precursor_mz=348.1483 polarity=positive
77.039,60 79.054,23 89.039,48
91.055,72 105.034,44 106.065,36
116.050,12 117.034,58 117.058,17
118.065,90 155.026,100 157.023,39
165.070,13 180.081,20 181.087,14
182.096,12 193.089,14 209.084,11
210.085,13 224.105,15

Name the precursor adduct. [M+H]+
What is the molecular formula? C18H22ClN3O2
Molecular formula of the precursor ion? C18H23ClN3O2+
Compound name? 3-{[(3-chloro-4-methoxyphenyl)methyl]amino}-4-[(dimethylamino)methyl]benzamide
SMILES: c1(NCc2ccc(OC)c(Cl)c2)cc(C(N)=O)ccc1CN(C)C
Instrument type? Bruker timsTOF Pro 2
Collision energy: 60 eV
Collision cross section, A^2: 182.3
